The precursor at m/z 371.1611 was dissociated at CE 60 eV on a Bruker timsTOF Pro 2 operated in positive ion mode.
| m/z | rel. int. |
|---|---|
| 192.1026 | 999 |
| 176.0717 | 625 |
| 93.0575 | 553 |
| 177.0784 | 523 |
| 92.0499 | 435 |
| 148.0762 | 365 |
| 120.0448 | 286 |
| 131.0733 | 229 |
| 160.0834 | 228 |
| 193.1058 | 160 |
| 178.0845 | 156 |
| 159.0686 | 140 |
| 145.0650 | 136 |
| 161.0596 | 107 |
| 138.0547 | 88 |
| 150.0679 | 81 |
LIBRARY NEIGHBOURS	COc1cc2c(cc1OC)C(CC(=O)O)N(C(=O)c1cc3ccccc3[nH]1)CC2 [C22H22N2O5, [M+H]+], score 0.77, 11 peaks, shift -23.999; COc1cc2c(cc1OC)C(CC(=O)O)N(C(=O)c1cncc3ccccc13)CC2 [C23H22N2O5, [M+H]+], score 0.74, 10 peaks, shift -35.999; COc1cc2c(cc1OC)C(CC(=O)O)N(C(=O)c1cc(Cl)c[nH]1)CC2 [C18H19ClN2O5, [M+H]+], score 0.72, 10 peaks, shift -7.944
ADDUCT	[M+H]+
CANDIDATE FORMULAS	C12H24ClFN6O4 (+1.8 ppm), C20H22N2O5 (+2.6 ppm), C15H23ClN6O3 (+4.9 ppm); 85 CHNOPSFCl formulas within 10 ppm
FORMULA	C20H22N2O5
SMILES	COc1cc2c(cc1OC)C(CC(=O)O)N(C(=O)Cc1cccnc1)CC2
